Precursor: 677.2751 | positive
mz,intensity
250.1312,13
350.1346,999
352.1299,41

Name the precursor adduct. [2M+Na]+
Monoisotopic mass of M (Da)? 327.1439
Composition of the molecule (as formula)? C15H25N3OS2
What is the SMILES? Cc1nnc(SC(C(=O)NC2CCCCCC2)C(C)C)s1
Instrument: Bruker timsTOF Pro 2
Energy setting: 60 eV
CCS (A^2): 256.2
